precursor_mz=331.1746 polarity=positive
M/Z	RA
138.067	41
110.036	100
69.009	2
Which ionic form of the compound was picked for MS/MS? [M+H]+
Write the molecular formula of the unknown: C15H21F3N4O
Assign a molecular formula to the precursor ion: C15H22F3N4O+
Annotated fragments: 138.067 C6H8N3O+; 110.036 C4H4N3O+
RDBE: 6
SMILES: FC(F)(F)C1CCN(C(=O)c2nn(CC)nc2C)CC12CCC2
What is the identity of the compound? 6-(2-ethyl-5-methyl-2H-1,2,3-triazole-4-carbonyl)-9-(trifluoromethyl)-6-azaspiro[3.5]nonane
Which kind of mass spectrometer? Bruker timsTOF Pro 2
CE: 60 eV
CCS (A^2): 170.9
